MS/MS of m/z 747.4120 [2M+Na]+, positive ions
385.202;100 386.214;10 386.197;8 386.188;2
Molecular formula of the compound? C22H26N4O. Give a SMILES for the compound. N#Cc1cccc(-c2c[nH]c(CNC(=O)C3CCC4CCCCC4C3)n2)c1. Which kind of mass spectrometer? Bruker timsTOF Pro 2. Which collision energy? 60 eV. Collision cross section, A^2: 270.1.
